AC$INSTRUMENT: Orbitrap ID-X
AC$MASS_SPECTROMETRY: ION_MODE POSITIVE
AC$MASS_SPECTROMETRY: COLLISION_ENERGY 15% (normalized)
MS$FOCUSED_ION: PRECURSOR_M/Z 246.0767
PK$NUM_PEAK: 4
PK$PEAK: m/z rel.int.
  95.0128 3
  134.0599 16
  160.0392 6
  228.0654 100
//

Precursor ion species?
[M+H]+
Anyone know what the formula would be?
C13H11NO4
What's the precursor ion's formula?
C13H12NO4+
Can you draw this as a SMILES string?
Cc1cccc(C(=O)O)c1NC(=O)c1ccco1
